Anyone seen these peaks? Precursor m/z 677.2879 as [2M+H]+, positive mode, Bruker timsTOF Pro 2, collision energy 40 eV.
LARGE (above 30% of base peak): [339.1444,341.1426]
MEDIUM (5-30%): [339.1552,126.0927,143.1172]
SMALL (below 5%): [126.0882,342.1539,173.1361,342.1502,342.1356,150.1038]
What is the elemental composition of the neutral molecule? C17H23ClN2O3
Assign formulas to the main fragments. 143.1172 C7H15N2O+, 126.0927 C7H12NO+
Inferred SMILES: c1(OC)ccc(CCC(=O)N2CCC(CC(N)=O)CC2)cc1Cl
